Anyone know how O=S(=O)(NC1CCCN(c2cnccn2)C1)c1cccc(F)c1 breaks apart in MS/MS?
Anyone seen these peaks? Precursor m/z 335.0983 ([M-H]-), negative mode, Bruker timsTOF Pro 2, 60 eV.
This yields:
30-100% | 95.030 [C6H4F-]; 110.042; 158.992 [C6H4FO2S-]
5-30% | 75.024 [C6H3-]; 79.981 [H2NO2S-]; 90.035; 94.042; 108.056 [C5H6N3-]; 111.025; 174.003 [C6H5FNO2S-]
0-5% | 89.027; 177.115
CCS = 175.7
